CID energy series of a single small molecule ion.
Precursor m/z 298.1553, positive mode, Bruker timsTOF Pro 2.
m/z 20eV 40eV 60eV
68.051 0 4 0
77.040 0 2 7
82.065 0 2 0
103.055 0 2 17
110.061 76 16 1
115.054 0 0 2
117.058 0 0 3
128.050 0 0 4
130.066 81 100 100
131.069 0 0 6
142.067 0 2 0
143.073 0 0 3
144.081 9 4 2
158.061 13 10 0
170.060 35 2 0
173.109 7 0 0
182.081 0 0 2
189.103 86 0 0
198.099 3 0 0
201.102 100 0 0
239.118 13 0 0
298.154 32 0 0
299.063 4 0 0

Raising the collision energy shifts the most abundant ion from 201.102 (C12H13N2O+) to 130.066 (C9H8N+).
{"adduct": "[M+H]+", "formula": "C17H19N3O2", "smiles": "Cc1noc(C)c1CN(C)C(=O)Cc1c[nH]c2ccccc12"}
